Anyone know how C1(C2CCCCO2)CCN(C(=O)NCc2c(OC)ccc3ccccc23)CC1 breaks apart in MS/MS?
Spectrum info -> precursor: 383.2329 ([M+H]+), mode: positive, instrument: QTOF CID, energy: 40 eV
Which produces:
STRONG, above 30% of base peak:
196.1337 [C11H18NO2+] / 171.0810 [C12H11O+] / 152.1440 [C10H18N+] / 141.0703 [C11H9+]
MEDIUM, 5-30%:
170.1544 [C10H20NO+] / 110.0972 [C7H12N+] / 135.1174 [C10H15+] / 178.1234 [C11H16NO+] / 109.1018 [C8H13+] / 168.1384 [C10H18NO+] / 85.0657 [C5H9O+]
WEAK, below 5%:
143.0862 [C11H11+]
